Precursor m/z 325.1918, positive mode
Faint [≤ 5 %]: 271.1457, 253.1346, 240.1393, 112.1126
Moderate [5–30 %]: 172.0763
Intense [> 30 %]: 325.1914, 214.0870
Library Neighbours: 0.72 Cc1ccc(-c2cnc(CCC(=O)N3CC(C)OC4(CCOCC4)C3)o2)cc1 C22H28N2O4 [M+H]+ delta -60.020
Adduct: [M+H]+
Candidate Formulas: C13H24N8S (+0.2 ppm), C17H25FN2O3 (-1.2 ppm), C20H24N2O2 (+2.3 ppm), C15H30FO4P (-6.3 ppm), C13H21FN8O (+7.1 ppm); 27 CHNOPSFCl formulas within 10 ppm
Formula: C20H24N2O2
Fragments: 271.1457 C16H19N2O2+, 253.1346 C16H17N2O+, 214.0870 C13H12NO2+, 172.0763 C11H10NO+
Smiles: C1(CN(C(=O)CCc2ncc(-c3ccc(C)cc3)o2)C2CC2)CC1
Instrument: Bruker timsTOF Pro 2
Collision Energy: 20 eV
Ccs: 185.6
